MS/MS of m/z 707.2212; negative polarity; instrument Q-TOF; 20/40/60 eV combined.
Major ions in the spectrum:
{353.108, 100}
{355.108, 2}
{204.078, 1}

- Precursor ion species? [2M-H]-
- MolecularFormula: C18H18N4O2S
- Enter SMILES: O=C(c1cncc(O)c1)N1CCN(Cc2nc3ccccc3s2)CC1
